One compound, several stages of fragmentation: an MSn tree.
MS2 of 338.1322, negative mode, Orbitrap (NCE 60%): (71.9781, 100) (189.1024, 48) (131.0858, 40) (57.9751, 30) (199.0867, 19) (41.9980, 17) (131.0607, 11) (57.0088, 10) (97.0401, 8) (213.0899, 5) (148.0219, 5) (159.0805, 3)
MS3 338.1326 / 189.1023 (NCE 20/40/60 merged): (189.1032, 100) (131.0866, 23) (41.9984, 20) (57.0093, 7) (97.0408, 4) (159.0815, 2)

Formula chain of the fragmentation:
C19H20N3OS-, minus C8H7NS gives C11H13N2O-
Question: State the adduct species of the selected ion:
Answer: [M-H]-
Question: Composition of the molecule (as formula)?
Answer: C19H21N3OS
Question: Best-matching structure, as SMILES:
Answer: Cc1ccc(C2CC2C(=O)NNC(=S)NCc2ccccc2)cc1
Question: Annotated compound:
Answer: N-benzyl-2-{[2-(4-methylphenyl)cyclopropyl]carbonyl}hydrazinecarbothioamide
